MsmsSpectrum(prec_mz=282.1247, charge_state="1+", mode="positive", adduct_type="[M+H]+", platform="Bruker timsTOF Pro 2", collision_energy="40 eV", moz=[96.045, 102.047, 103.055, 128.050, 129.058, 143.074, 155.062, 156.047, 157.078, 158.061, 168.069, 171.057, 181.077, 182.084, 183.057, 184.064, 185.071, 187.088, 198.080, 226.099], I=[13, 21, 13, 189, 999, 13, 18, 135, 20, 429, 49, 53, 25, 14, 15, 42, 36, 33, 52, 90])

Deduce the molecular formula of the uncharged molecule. C16H15N3O2. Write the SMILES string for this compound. Cc1cc(CN(C)C(=O)c2cccc3ncccc23)no1.
